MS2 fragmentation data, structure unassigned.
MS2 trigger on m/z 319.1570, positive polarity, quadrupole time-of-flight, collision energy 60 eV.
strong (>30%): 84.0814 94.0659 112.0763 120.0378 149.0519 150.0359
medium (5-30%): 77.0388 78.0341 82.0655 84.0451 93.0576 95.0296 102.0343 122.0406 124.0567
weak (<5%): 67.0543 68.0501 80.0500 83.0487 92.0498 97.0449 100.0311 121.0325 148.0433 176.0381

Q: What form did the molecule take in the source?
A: [M+H]+
Q: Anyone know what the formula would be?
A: C16H19FN4O2
Q: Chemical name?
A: N-[(2-fluorophenyl)(5-methyl-1,2,4-oxadiazol-3-yl)methyl]piperidine-4-carboxamide
Q: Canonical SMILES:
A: Cc1nc(C(NC(=O)C2CCNCC2)c2ccccc2F)no1
